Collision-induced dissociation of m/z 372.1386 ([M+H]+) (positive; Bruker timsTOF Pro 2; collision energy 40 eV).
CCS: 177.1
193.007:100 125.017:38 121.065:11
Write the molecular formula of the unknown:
C19H21N3O3S
Molecular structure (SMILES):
COc1ccc(CCC(C)NC(=O)c2cnc3scc(C)n3c2=O)cc1
